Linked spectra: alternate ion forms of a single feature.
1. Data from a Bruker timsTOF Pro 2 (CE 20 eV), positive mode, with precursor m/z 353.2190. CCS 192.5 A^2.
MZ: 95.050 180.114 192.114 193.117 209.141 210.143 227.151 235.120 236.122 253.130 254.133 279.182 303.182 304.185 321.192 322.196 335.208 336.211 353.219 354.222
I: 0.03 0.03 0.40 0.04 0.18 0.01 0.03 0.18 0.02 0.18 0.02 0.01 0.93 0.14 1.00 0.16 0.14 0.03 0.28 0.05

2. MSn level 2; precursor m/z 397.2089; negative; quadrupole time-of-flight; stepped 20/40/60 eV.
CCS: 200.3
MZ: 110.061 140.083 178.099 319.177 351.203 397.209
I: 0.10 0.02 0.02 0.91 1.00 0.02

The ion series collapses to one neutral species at 352.2117 from 353.2190 as [M+H]+, 352.2107 from 397.2089 as [M+HCOO]-.
MolecularFormula: C17H28N4O4. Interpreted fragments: from the [M+HCOO]- precursor, 351.203 C17H27N4O4-, 319.177 C16H23N4O3-, 110.061 C6H8NO-. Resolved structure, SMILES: COC1(CC(=O)NCC2CC(c3nn(C)c(=O)n3C)CC2O)CCC1.
